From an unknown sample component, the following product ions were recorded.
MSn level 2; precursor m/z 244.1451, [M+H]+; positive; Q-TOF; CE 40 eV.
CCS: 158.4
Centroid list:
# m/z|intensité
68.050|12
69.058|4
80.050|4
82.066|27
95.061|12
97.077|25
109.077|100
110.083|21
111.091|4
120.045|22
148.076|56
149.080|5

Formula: C14H17N3O
Smiles: n1c(C)c(CN2CCOc3ccccc32)cn1C
